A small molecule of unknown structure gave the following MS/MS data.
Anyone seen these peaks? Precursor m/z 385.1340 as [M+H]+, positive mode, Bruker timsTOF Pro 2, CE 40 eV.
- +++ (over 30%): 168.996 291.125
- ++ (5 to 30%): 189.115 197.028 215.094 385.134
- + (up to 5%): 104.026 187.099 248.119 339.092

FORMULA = C19H20N4O3S
SMILES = CCS(=O)(=O)c1ccccc1C(=O)Nc1cccc(-c2nnc(C)n2C)c1
